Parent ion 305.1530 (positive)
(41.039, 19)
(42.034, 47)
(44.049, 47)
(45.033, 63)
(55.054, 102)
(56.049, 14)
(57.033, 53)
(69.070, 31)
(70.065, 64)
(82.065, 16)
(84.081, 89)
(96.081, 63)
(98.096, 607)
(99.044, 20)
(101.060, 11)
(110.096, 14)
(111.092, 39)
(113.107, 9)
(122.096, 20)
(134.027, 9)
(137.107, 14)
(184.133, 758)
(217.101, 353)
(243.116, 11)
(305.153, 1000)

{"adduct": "[M+H]+", "formula": "C13H24N2O4S", "fragments": "217.101 C9H17N2O2S+; 184.133 C10H18NO2+; 98.096 C6H12N+", "smiles": "O=S(=O)(NC1CCCN(CC2COCCO2)C1)C1CC1", "instrument": "Orbitrap ID-X, MSn scans merged into one pseudo-MS2", "collision_energy": "NCE 20/40/45/60 merged"}
